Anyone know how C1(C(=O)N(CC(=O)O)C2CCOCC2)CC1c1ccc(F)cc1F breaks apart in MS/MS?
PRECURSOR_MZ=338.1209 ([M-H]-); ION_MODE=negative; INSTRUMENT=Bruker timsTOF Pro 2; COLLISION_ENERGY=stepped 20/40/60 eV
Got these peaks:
strong (>30%): 274.126 338.122 [C17H18F2NO4-]
medium (5-30%): 113.020 [C6H3F2-] 132.038 [C9H5F-] 133.046 [C9H6F-] 189.061 190.068 244.115
CCS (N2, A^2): 180.1
